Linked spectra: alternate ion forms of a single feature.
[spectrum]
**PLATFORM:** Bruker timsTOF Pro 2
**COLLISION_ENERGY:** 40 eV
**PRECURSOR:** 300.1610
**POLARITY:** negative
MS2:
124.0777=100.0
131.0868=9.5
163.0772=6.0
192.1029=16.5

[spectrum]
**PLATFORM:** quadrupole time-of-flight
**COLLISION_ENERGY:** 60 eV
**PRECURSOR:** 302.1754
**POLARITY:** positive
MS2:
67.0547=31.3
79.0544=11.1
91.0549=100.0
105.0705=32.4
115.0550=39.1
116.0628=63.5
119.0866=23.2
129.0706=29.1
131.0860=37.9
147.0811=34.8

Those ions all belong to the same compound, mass 301.1683 from 300.1610 as [M-H]-; 301.1681 from 302.1754 as [M+H]+.
Candidate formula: C18H23NO3. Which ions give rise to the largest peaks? from the [M+H]+ precursor, 147.0811 C10H11O+; 131.0860 C10H11+; 116.0628 C9H8+; 115.0550 C9H7+; 91.0549 C7H7+. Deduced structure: Cc1cccc(CC(CNC(=O)CC2C=CCC2)C(=O)O)c1.
